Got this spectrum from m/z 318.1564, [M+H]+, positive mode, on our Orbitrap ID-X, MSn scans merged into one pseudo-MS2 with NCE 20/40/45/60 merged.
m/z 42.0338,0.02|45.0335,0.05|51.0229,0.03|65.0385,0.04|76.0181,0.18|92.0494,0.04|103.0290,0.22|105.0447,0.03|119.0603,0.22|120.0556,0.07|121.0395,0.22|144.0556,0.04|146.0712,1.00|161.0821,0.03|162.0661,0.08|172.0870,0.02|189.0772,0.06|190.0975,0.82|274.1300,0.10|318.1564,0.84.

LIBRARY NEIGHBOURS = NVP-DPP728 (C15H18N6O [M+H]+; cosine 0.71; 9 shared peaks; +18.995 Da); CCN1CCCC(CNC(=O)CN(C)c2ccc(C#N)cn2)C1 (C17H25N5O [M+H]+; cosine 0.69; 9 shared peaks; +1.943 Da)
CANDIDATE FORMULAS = C15H19N5O3 (+1.1 ppm), C10H22F3N5OS (-1.9 ppm), C13H24N3O4P (-4.2 ppm), C9H20N9O2P (+4.3 ppm), C14H24ClN3O3 (-4.7 ppm); 16 CHNOPSFCl formulas within 5 ppm
FORMULA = C15H19N5O3
FRAGMENTS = 274.1300 C13H16N5O2+, 120.0556 C6H6N3+, 119.0603 C7H7N2+, 103.0290 C6H3N2+, 76.0181 C5H2N+
SMILES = CC(C)NC(=O)c1nc(-c2ccnc(N3CCOCC3)c2)no1
NAME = 3-[2-(MORPHOLIN-4-YL)PYRIDIN-4-YL]-N-(PROPAN-2-YL)-1,2,4-OXADIAZOLE-5-CARBOXAMIDE
